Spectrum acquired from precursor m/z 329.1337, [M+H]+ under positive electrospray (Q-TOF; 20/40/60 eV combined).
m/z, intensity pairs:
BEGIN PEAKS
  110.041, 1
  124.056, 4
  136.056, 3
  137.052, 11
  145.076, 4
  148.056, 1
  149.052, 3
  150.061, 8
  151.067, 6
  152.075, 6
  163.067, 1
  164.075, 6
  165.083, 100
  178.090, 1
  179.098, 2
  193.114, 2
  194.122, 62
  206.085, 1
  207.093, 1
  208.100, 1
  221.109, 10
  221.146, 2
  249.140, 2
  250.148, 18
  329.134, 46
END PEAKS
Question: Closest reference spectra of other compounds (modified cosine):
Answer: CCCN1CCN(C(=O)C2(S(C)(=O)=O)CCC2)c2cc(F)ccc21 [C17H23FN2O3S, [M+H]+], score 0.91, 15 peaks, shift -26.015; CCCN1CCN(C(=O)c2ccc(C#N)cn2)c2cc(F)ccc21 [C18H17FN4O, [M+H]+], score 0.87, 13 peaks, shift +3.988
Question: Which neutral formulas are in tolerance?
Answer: C15H19ClF2N4 (-0.6 ppm), C15H21FN2O3S (+2.2 ppm), C11H21FN2O8 (-5.4 ppm); 58 CHNOPSFCl formulas within 10 ppm
Question: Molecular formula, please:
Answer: C15H21FN2O3S
Question: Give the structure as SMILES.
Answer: CCCN1CCN(C(=O)C(C)S(C)(=O)=O)c2cc(F)ccc21
